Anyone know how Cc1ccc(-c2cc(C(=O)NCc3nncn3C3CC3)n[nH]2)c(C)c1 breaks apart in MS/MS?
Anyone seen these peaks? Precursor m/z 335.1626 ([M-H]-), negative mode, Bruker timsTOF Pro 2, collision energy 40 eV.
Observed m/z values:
Mass, intensity, ion
81.046, 125, 
130.067, 114, 
163.062, 22, C7H7N4O-
171.093, 1000, C11H11N2-
214.098, 54, C12H12N3O-
226.099, 86, C13H12N3O-
Ion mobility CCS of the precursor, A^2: 188.1
